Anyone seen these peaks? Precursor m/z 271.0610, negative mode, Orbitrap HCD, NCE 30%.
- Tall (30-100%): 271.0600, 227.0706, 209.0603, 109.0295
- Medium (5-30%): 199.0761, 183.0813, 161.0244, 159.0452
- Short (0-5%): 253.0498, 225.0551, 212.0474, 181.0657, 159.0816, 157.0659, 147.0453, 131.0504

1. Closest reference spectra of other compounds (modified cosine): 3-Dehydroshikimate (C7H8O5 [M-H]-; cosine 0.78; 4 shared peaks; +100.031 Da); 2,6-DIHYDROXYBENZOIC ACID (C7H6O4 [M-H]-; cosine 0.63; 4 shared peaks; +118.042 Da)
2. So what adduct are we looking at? [M-H]-
3. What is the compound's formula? C15H12O5
4. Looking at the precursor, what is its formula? C15H11O5-
5. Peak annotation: 227.0706 C14H11O3-; 209.0603 C14H9O2-; 109.0295 C6H5O2-
6. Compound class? Organoheterocyclic compounds > Benzofurans > Benzofuranones
7. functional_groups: lactone, phenol, benzene ring
8. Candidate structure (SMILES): Cc1cc(O)c2c(c1)C(=O)OC2c1c(O)cccc1O
9. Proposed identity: 3-(2,6-dihydroxyphenyl)-4-hydroxy-6-methyl-3H-2-benzofuran-1-one
